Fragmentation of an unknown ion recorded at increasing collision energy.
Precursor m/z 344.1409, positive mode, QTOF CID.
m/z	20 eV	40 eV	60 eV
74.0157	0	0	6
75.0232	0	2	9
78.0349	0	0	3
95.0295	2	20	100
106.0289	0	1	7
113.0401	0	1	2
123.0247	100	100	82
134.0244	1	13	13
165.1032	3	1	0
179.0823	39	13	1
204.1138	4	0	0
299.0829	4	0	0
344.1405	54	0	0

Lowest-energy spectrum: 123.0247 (C7H4FO+) on top. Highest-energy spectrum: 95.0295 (C6H4F+) on top.
- What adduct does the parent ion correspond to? [M+H]+
- Write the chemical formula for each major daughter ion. 123.0247 C7H4FO+, 95.0295 C6H4F+
- Formula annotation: C18H18FN3O3
- Deduced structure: CN(C)C(=O)c1ncoc1C1C2CC1N(C(=O)c1ccc(F)cc1)C2
